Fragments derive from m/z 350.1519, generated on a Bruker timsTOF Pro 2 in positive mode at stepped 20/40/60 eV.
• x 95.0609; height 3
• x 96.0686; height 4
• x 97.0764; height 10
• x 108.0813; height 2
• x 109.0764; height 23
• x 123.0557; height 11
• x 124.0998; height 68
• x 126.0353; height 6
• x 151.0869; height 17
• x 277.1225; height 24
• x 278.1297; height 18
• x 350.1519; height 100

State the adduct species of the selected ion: [M+H]+. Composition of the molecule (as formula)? C17H20FN3O4. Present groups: carboxylic acid; amide; benzene ring; pyrazole; aryl fluoride. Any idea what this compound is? 2-[4-(1-ethyl-3,5-dimethyl-1H-pyrazole-4-amido)-2-fluorophenoxy]propanoic acid. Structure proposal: CCn1nc(C)c(C(=O)Nc2ccc(OC(C)C(=O)O)c(F)c2)c1C.
